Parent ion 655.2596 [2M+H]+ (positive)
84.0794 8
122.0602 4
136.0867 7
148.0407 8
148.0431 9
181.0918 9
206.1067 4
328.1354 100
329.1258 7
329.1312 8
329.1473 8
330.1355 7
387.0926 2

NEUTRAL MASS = 327.1253
FORMULA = C14H21N3O4S
FRAGMENTS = 148.0431 C5H10NO2S+; 148.0407 C8H6NO2+; 122.0602 C7H8NO+; 84.0794 C5H10N+
SMILES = COc1ccncc1CNC(=O)CC1CS(=O)(=O)CCN1C
INSTRUMENT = Bruker timsTOF Pro 2
COLLISION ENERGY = 20/40/60 eV combined
